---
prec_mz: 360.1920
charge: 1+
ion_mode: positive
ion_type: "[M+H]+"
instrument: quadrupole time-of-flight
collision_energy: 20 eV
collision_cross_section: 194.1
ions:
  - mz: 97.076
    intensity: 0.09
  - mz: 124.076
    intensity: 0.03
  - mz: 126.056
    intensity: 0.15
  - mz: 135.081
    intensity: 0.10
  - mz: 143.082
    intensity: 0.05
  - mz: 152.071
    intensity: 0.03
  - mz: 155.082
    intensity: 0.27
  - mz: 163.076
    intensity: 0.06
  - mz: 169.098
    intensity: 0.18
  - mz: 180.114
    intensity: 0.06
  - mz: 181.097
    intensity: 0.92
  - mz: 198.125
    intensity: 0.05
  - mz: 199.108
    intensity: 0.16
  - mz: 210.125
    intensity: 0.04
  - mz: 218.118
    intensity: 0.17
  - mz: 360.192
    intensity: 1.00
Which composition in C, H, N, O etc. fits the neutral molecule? C19H25N3O4. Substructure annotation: amide; lactam; benzene ring. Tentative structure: CNC(=O)C1CC(=O)N(C2CN(C(=O)COc3cc(C)cc(C)c3)C2)C1. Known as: 1-{1-[2-(3,5-dimethylphenoxy)acetyl]azetidin-3-yl}-N-methyl-5-oxopyrrolidine-3-carboxamide.
